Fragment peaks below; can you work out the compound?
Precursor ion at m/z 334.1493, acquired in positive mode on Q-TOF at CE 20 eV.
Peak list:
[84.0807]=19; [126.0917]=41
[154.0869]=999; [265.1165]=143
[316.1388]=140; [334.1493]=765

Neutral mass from [M+H]+: 334.1493 - 1.0073 = 333.1420 Da.
Filtering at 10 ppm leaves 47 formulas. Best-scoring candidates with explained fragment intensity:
C14H23NO8 -1.0 ppm, 100%
C13H18F3N5O2 +2.3 ppm, 100%
C15H19N5O4 -5.0 ppm, 100%
Tied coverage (C13H18F3N5O2 / C14H23NO8). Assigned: C13H18F3N5O2 | +2.3 ppm | RDBE 6
Breaking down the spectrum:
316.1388 C13H17F3N5O+, loss of water (H2O)
265.1165 C11H16F3N2O2+, loss of C2H3N3
154.0869 C8H12NO2+, loss of C5H7F3N4
126.0917 C7H12NO+, loss of C6H7F3N4O
This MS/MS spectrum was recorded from CN1CCCCC(C(=O)NCC(n2cncn2)C(F)(F)F)C1=O, which has the formula C13H18F3N5O2.
